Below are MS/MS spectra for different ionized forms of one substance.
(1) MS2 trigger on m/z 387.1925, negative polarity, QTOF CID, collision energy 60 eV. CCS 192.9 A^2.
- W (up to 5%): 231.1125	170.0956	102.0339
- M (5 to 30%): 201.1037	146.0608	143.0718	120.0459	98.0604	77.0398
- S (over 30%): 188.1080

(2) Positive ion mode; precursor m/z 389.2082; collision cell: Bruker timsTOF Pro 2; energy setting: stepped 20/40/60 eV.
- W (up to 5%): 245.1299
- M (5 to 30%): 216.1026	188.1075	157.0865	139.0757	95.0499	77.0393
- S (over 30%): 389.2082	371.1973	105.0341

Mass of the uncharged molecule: 388.1998 from 387.1925 as [M-H]-; 388.2009 from 389.2082 as [M+H]+.
- From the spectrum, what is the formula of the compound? C21H28N2O5
- Top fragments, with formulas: from the [M+H]+ precursor, 371.1973 C21H27N2O4+; 216.1026 C13H14NO2+; 105.0341 C7H5O+; 95.0499 C6H7O+; 77.0393 C6H5+
- What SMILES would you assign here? N(CC(C(=O)O)C1CCOCC1)C(=O)C1CCCN(C(=O)c2ccccc2)C1
